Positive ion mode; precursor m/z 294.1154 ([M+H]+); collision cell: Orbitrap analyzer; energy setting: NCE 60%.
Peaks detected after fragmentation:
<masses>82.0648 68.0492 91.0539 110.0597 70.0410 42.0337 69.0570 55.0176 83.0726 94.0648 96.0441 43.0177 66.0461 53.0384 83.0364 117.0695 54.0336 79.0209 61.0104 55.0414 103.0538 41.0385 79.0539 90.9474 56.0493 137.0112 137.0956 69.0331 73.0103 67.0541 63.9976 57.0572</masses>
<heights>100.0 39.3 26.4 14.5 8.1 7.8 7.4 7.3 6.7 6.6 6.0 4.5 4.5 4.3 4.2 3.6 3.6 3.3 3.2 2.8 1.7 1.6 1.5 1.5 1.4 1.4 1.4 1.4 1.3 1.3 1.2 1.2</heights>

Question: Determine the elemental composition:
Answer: C15H19NO3S
Question: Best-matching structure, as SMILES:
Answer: Cc1noc(C)c1CS(=O)(=O)c1ccc(C(C)C)cc1
